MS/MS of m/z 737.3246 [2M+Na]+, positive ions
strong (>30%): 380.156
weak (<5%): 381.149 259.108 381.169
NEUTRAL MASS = 357.1664
FORMULA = C17H22F3N3O2
RDBE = 7
SMILES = O=C(NC1CCCCC1C(F)(F)F)c1ccc(N2CCOCC2)nc1
INSTRUMENT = Bruker timsTOF Pro 2
COLLISION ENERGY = 20/40/60 eV combined
CCS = 275.6
